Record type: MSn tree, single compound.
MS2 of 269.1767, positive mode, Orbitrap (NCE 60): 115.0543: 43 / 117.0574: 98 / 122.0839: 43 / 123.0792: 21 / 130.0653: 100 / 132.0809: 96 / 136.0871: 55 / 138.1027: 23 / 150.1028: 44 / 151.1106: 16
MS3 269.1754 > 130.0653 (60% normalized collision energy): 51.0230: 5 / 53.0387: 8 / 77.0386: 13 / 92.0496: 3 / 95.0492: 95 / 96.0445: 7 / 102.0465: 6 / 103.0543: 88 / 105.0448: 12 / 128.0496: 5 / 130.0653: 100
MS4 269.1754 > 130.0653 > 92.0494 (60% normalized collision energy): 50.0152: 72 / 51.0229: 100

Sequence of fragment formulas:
C16H21N4+ -(C7H13N3)-> C9H8N+ -(C3H2)-> C6H6N+
Precursor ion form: [M+H]+
So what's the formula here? C16H20N4
Compound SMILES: CC(C)c1cc(N2CCCC2c2cccnc2)ncn1
